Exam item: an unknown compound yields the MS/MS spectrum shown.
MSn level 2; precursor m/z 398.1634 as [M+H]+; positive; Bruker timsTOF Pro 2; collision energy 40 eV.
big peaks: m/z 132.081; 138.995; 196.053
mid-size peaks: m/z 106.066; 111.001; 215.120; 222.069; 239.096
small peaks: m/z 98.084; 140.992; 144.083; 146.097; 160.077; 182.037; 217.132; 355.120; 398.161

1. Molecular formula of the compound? C22H24ClN3O2
2. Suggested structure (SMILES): O=C1Nc2ccccc2CCC1N1CCCN(C(=O)c2ccc(Cl)cc2)CC1
3. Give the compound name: 3-[4-(4-chlorobenzoyl)-1,4-diazepan-1-yl]-2,3,4,5-tetrahydro-1H-1-benzazepin-2-one
